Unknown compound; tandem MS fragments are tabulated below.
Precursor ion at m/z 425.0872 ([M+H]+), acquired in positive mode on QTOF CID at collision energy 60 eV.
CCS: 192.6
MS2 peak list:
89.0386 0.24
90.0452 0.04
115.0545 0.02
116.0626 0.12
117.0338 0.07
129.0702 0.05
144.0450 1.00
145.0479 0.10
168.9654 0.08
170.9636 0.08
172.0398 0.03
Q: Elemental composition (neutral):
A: C22H21BrN2O2
Q: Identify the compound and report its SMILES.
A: O=C(NC(Cc1cccc(Br)c1)CC1CC1)c1cc2ccccc2c(=O)[nH]1
